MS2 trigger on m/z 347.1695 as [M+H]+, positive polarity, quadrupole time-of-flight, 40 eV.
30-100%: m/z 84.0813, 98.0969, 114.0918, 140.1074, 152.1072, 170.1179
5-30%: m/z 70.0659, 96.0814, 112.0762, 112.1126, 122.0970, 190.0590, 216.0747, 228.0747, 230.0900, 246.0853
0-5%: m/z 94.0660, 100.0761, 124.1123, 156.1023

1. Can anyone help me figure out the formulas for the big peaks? 170.1179 C9H16NO2+, 152.1072 C9H14NO+, 140.1074 C8H14NO+, 114.0918 C6H12NO+, 98.0969 C6H12N+
2. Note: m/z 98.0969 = C6H12N+
3. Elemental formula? C15H21F3N4O2
4. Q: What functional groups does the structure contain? alcohol; tertiary amine; aniline nitrogen; morpholine; pyrrolidine; pyrimidine; trifluoromethyl
5. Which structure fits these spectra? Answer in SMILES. C1CCC2COCC(CO)(CNc3nc(C)cc(C(F)(F)F)n3)N12
